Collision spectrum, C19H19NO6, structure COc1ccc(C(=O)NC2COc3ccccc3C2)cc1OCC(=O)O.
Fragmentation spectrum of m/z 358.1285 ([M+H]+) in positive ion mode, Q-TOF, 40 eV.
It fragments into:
95.050|2 [C6H7O+] 105.071|8 [C8H9+] 121.029|4 [C7H5O2+] 122.037|14 [C7H6O2+] 133.066|7 [C9H9O+] 151.040|9 [C8H7O3+] 181.051|6 [C9H9O4+] 209.045|100 [C10H9O5+]
